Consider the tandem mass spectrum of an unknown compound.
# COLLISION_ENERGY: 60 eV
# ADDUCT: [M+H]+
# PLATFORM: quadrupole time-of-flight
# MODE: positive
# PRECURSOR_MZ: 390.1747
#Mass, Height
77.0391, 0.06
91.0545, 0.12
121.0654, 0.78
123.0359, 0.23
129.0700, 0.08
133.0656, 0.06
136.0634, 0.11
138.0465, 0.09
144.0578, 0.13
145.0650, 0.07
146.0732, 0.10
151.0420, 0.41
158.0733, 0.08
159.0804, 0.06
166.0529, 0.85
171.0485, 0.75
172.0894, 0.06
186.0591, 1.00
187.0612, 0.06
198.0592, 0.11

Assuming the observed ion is [M+H]+, M is 390.1747 - 1.0073 = 389.1674 Da.
Accurate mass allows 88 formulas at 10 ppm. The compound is C19H21F2N5O2 (+2.8 ppm, 11 rings plus double bonds).
Key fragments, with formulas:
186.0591 C6H6F2N5+, loss of C13H16O2
171.0485 C6H5F2N4+, loss of C13H17NO2
166.0529 C6H5FN5+, loss of C13H17FO2
151.0420 C6H4FN4+, loss of C13H18FNO2
91.0545 C7H7+, loss of C12H15F2N5O2
Fragment-to-structure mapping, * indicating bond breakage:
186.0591 *Nc1ccc2nnc(C(F)F)n2n1
171.0485 *c1ccc2nnc(C(F)F)n2n1
Matched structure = 3-(difluoromethyl)-N-{[4-(4-methoxyphenyl)oxan-4-yl]methyl}-[1,2,4]triazolo[4,3-b]pyridazin-6-amine, C19H21F2N5O2, COc1ccc(C2(CNc3ccc4nnc(C(F)F)n4n3)CCOCC2)cc1
